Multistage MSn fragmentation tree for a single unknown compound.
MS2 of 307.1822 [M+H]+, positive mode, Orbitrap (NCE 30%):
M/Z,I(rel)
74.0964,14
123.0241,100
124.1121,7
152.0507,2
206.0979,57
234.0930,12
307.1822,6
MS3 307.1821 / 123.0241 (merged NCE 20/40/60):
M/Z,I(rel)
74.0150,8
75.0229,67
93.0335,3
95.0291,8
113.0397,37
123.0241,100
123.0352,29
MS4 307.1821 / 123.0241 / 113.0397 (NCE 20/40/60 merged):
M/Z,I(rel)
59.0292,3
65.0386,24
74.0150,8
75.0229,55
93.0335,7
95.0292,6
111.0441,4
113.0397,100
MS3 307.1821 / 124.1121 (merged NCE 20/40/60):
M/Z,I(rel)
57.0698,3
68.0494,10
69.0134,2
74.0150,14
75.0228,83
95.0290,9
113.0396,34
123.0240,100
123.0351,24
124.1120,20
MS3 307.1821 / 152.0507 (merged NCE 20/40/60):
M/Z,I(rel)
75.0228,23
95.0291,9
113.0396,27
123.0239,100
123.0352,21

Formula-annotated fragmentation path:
C17H24FN2O2+, minus C10H20N2O gives C7H4FO+
C17H24FN2O2+, minus C9H10FNO2 gives C8H14N+
C17H24FN2O2+, minus C9H17NO gives C8H7FNO+
1. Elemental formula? C17H23FN2O2
2. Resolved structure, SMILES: CCCCNC(=O)C1CCN(C(=O)c2ccccc2F)CC1
